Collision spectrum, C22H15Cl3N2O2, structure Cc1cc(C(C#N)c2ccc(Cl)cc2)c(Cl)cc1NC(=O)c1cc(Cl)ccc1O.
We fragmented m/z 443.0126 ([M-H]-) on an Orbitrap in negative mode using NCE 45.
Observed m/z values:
1) 126.9951 <68.3%>
2) 279.0319 <20.6%>
3) 315.0082 <18.0%>
4) 362.0131 <93.3%>
5) 380.0242 <26.0%>
6) 397.9898 <100.0%>
7) 443.0116 <85.0%>
